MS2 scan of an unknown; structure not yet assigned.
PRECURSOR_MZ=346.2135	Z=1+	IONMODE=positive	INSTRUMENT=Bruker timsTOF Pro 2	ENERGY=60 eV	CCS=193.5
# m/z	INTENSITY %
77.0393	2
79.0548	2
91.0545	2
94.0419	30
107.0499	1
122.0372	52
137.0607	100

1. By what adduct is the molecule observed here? [M+H]+
2. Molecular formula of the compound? C19H27N3O3
3. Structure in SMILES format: COc1cc(CNc2nnc(CC3CCCC3)o2)ccc1OC(C)C
